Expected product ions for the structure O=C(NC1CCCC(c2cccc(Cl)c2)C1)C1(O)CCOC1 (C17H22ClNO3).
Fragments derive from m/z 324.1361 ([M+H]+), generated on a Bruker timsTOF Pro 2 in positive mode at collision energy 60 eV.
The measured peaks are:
[125.0158, 100] "C7H6Cl+"; [116.0622, 12] "C9H8+"; [89.0392, 8] "C7H5+"; [115.0553, 7] "C9H7+"; [99.0006, 6]; [151.0307, 4] "C9H8Cl+"; [81.0708, 3] "C6H9+"
Ion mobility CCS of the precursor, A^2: 174.0
